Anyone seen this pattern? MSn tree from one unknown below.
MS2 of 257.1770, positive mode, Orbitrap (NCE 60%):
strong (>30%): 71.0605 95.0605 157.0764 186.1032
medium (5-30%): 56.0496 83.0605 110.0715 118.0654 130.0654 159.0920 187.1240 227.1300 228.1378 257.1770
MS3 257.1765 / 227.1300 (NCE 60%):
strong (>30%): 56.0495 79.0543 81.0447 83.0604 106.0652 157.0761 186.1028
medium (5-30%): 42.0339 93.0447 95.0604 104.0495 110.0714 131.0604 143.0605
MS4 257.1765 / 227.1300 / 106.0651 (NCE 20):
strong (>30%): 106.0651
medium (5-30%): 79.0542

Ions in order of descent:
C15H21N4+, minus C2H6 gives C13H15N4+, minus C6H7N3 gives C7H8N+
Name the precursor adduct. [M+H]+
Formula: C15H20N4
2D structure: CCN(c1ccccc1)c1cc(=NC)n(C)c(C)n1
